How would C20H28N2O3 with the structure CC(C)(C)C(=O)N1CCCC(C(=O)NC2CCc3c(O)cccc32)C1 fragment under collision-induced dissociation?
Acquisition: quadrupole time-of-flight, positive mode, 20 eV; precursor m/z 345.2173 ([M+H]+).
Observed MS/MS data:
strong (>30%): 196.1338 [C11H18NO2+] 213.1604 [C11H21N2O2+]
medium (5-30%): 133.0659 [C9H9O+] 345.2179 [C20H29N2O3+]
weak (<5%): 111.0926 [C6H11N2+] 129.1031 [C6H13N2O+]
Collision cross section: 188.5
